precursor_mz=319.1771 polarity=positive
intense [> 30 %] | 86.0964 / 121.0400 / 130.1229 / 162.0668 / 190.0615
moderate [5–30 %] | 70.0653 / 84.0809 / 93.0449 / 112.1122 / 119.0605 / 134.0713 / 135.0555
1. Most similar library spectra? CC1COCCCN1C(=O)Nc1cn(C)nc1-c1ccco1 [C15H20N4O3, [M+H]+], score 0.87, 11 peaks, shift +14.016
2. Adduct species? [M+H]+
3. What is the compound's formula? C16H22N4O3
4. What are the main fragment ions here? 190.0615 C9H8N3O2+, 162.0668 C8H8N3O+, 130.1229 C7H16NO+, 121.0400 C6H5N2O+, 119.0605 C7H7N2+, 112.1122 C7H14N+, 93.0449 C5H5N2+, 86.0964 C5H12N+
5. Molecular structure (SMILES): CCC1CN(C(=O)Nc2cn(C)nc2-c2ccco2)CCCO1
6. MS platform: Bruker timsTOF Pro 2
7. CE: 40 eV
8. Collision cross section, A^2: 173.4
